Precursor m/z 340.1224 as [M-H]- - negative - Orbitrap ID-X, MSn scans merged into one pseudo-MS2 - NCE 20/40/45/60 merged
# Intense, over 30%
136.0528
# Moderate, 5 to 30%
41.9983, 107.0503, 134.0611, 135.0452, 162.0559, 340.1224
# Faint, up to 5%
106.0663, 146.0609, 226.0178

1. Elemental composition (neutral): C16H23NO5S
2. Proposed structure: C1CC(C(=O)NS(=O)(=O)c2ccc(OC)c(C)c2C)CCCO1
